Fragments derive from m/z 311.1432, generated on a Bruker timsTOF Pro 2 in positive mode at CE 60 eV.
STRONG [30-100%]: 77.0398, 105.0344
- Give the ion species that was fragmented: [M+H]+
- Predicted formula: C15H22N2O3S
- Propose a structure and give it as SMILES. CCCS(=O)(=O)NC1CCCN(C(=O)c2ccccc2)C1
